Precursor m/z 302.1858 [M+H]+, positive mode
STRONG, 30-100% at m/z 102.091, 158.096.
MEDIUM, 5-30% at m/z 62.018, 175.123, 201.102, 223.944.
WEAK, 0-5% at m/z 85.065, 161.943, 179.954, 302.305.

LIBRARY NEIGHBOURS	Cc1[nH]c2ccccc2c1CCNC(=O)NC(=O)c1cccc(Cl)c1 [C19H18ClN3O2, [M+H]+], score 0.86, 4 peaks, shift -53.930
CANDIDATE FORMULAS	C17H23N3O2 (-1.7 ppm), C12H23F4N3O (+2.7 ppm), C12H26F3N3S (-4.7 ppm); 9 CHNOPSFCl formulas within 5 ppm
FORMULA	C17H23N3O2
FRAGMENTS	201.102 C12H13N2O+; 175.123 C11H15N2+; 158.096 C11H12N+; 102.091 C5H12NO+; 85.065 C5H9O+
GROUPS	urea, benzene ring, indole
SMILES	c1ccc(C)c2c(CCNC(=O)NC3CCOCC3)c[nH]c12
INSTRUMENT	Orbitrap ID-X
COLLISION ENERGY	20% (normalized)
